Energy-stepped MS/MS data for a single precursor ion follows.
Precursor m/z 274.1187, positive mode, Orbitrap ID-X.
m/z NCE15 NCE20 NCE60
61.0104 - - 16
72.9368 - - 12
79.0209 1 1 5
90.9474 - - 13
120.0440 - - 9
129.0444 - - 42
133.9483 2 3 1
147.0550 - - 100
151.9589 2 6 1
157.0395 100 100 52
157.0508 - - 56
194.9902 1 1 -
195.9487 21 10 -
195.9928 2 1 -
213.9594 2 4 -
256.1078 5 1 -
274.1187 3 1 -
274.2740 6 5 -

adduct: [M+H]+
fragments: 157.0395 C9H5N2O+; 129.0444 C8H5N2+
formula: C14H15N3O3
smiles: O=C(O)CCCCNC(=O)c1ccc2nccnc2c1
